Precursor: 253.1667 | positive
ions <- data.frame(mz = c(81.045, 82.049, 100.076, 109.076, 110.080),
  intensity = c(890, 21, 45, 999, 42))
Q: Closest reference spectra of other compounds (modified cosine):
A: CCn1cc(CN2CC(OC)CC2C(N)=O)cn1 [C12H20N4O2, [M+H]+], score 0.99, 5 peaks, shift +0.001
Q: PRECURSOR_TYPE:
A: [M+H]+
Q: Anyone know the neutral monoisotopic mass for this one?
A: 252.1586
Q: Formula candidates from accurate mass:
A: C12H20N4O2 (+3.2 ppm), C10H25N2O3P (-3.4 ppm), C11H25ClN2O2 (-4.1 ppm), C7H21ClN8 (+6.6 ppm), C11H24O6 (+8.5 ppm); 6 CHNOPSFCl formulas within 10 ppm
Q: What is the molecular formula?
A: C12H20N4O2
Q: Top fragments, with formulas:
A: 109.076 C6H9N2+; 100.076 C5H10NO+; 81.045 C4H5N2+
Q: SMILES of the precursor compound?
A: CCn1nccc1CN1CC(OC)CC1C(N)=O
Q: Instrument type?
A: Bruker timsTOF Pro 2
Q: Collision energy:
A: 40 eV
Q: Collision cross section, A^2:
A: 156.1
